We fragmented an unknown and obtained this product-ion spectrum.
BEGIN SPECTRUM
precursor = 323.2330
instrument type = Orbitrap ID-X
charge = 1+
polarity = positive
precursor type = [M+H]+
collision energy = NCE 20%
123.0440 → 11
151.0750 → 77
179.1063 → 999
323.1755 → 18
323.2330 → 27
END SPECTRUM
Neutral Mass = 322.2256
Precursor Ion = C18H31N2O3+
Formula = C18H30N2O3
Rdbe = 5
Groups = secondary amine, tertiary amine, benzene ring, morpholine
Smiles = CCOc1ccc(CNCCCN2CCOCC2)cc1OCC
